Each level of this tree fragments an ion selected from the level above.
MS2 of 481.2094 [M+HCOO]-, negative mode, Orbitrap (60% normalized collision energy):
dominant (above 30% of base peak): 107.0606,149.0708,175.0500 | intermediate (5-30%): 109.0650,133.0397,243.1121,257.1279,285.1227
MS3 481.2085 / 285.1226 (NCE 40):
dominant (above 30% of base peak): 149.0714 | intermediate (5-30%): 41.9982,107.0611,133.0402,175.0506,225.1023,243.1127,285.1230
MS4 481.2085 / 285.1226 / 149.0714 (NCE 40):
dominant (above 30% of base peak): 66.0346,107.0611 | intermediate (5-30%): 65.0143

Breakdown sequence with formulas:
C25H29N4O6-, minus C9H12N2O3 gives C16H17N2O3-, minus C8H8O2 gives C8H9N2O-
Question: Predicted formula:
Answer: C24H28N4O4
Question: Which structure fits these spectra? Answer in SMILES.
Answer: CC(=O)Nc1cccc(NC(=O)C2CCC(C(=O)Nc3cccc(NC(C)=O)c3)CC2)c1
